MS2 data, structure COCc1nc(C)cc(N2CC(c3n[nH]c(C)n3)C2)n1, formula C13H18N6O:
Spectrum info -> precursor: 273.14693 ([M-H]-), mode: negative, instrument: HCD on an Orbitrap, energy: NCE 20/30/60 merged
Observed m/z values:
mass | Height | Ion
:--- | :--- | :---
273.14698 | 1000 | C13H17N6O-
178.09817 | 24 | C9H12N3O-
152.08245 | 128 | C7H10N3O-
151.08707 | 32 | C8H11N2O-
108.05629 | 832 | C5H6N3-
96.05625 | 47 | C4H6N3-
